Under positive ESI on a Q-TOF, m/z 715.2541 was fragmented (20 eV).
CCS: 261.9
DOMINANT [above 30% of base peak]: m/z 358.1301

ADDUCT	[2M+H]+
FORMULA	C20H15N5O2
PRECURSOR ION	C40H31N10O4+
